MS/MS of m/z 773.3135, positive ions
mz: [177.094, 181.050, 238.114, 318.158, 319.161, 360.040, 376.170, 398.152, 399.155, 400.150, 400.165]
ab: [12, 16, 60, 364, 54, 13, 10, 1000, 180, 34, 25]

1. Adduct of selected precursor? [2M+Na]+
2. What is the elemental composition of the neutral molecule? C19H25N3O3S
3. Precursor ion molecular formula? C38H50N6NaO6S2+
4. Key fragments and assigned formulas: 318.158 C18H21N3NaO+
5. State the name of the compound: 3-(3,4-dimethylphenyl)-N-(4-methanesulfonylcyclohexyl)-1H-pyrazole-5-carboxamide
6. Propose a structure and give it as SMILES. Cc1ccc(-c2cc(C(=O)NC3CCC(S(C)(=O)=O)CC3)[nH]n2)cc1C
7. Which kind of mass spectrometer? Bruker timsTOF Pro 2
8. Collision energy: 60 eV
9. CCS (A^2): 274.9
